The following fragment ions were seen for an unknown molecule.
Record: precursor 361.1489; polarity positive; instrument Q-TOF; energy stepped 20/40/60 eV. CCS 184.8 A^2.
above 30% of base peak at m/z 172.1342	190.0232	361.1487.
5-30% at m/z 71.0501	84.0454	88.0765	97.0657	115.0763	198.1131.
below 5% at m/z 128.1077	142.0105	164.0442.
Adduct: [M+H]+
Neutral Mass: 360.1409
Precursor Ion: C15H20F3N4O3+
Fragments: 198.1131 C10H16NO3+, 190.0232 C6H3F3N3O+, 172.1342 C9H18NO2+, 115.0763 C6H11O2+, 97.0657 C6H9O+, 88.0765 C4H10NO+, 84.0454 C4H6NO+, 71.0501 C4H7O+
Formula: C15H19F3N4O3
Rdbe: 7
Groups: urea, morpholine, trifluoromethyl
Smiles: CC1CN(C(=O)Nc2ccc(C(F)(F)F)nn2)CC2(CCOC2C)O1
Name: 1,7-dimethyl-N-[6-(trifluoromethyl)pyridazin-3-yl]-2,6-dioxa-9-azaspiro[4.5]decane-9-carboxamide
